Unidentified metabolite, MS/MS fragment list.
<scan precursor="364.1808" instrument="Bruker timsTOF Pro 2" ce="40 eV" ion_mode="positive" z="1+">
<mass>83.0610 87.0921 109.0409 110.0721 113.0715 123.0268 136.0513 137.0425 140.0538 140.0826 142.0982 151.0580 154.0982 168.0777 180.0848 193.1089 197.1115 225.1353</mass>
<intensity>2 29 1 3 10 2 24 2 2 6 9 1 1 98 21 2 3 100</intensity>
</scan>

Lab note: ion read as [M+H]+, so M = 364.1808 - 1.0073 = 363.1735 Da.
Of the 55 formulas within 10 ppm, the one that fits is C17H25N5O2S (+1.7 ppm, RDBE 8).
Candidate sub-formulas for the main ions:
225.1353 C10H17N4O2+, loss of C7H9NS
180.0848 C10H14NS+, loss of C7H12N4O2
168.0777 C7H10N3O2+, loss of C10H16N2S
142.0982 C6H12N3O+, loss of C11H14N2OS
140.0826 C6H10N3O+, loss of C11H16N2OS
136.0513 C6H6N3O+, loss of C11H20N2OS
113.0715 C5H9N2O+, loss of C12H17N3OS
110.0721 C5H8N3+, loss of C12H18N2O2S
87.0921 C4H11N2+, loss of C13H15N3O2S
Observed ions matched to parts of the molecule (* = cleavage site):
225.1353 *C(C)CNC(=O)Nc1cnn(CCOC)c1
180.0848 *CC(C)N1CCc2sccc2C1
168.0777 *C(=O)Nc1cnn(CCOC)c1
142.0982 *Nc1cnn(CCOC)c1
Annotated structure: 3-[1-(2-methoxyethyl)-1H-pyrazol-4-yl]-1-(2-{4H,5H,6H,7H-thieno[3,2-c]pyridin-5-yl}propyl)urea (C17H25N5O2S), COCCn1cc(NC(=O)NCC(C)N2CCc3sccc3C2)cn1
